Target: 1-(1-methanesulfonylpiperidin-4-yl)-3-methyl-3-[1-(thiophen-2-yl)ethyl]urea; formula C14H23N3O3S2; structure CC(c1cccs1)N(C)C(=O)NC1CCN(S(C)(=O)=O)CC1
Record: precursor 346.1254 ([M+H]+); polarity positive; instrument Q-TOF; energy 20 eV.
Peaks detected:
below 5%: m/z 162.0589 / 205.0649
5-30%: m/z 113.0225 / 179.0856 / 236.1070 / 346.1267
above 30% of base peak: m/z 111.0270 / 262.1224
CCS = 173.6
